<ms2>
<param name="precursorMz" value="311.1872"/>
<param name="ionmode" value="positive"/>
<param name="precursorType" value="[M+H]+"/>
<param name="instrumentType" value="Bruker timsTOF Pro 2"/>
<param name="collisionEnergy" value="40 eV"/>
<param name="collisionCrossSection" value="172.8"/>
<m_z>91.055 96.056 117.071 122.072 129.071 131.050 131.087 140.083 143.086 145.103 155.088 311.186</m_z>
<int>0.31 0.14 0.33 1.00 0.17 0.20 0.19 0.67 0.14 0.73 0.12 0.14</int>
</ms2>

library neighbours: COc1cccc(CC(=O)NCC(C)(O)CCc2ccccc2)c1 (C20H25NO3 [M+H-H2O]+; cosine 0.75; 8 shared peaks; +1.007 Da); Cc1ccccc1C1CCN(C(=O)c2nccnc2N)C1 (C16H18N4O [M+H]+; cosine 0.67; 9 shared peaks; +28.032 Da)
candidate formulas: C18H22N4O (+1.8 ppm), C16H27N2O2P (-3.5 ppm), C8H23FN10S (-4.1 ppm); 24 CHNOPSFCl formulas within 10 ppm
formula: C18H22N4O
fragments: 145.103 C11H13+; 131.087 C10H11+; 122.072 C6H8N3+; 117.071 C9H9+; 91.055 C7H7+
diagnostic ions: 91.055 = benzyl/tropylium
groups: amide, benzene ring
smiles: O=C(NC1CCc2ncnn2C1)C1(CCc2ccccc2)CC1
